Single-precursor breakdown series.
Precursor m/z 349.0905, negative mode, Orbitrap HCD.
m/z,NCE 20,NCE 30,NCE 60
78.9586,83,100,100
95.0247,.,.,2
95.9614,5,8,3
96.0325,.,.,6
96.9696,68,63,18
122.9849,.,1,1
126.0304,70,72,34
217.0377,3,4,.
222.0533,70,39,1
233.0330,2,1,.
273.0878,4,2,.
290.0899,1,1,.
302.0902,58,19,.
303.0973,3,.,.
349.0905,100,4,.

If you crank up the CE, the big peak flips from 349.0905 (C11H18N4O7P-) to 78.9586 (O3P-).
1. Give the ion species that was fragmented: [M-H]-
2. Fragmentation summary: 302.0902 C11H17N3O5P-, 222.0533 C7H13NO5P-, 126.0304 C4H4N3O2-, 96.9696 H2O4P-, 78.9586 O3P-
3. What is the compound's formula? C11H19N4O7P
4. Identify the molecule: Dextrorotation nimorazole phosphate ester
5. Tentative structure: Cc1ncc([N+](=O)[O-])n1CC(CN1CCOCC1)OP(=O)(O)O
